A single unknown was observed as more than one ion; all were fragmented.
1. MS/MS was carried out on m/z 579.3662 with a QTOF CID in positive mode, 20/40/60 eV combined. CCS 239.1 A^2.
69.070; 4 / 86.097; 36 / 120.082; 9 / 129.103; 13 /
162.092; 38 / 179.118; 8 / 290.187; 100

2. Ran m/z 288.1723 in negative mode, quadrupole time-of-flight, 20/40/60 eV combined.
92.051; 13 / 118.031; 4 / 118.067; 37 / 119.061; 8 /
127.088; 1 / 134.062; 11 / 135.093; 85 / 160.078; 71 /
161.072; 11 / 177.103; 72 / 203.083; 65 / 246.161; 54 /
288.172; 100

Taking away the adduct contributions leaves 289.1795 from 579.3662 as [2M+H]+; 289.1796 from 288.1723 as [M-H]-.
formula	C16H23N3O2
fragments	from the [M-H]- precursor, 246.161 C14H20N3O-; 203.083 C11H11N2O2-; 177.103 C10H13N2O-; 160.078 C10H10NO-; 135.093 C8H11N2-
smiles	N(CC1CCC1)C(=O)NC(C)c1cccc(NC(C)=O)c1
